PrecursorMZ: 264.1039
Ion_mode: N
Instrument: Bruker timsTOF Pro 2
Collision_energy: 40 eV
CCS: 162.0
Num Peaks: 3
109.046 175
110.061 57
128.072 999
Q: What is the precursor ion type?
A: [M-H]-
Q: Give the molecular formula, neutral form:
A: C14H16FNO3
Q: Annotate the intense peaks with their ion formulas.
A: 128.072 C6H10NO2-; 110.061 C6H8NO-; 109.046 C7H6F-
Q: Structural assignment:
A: O=C(Cc1ccccc1F)NC1CCC(C(=O)O)C1
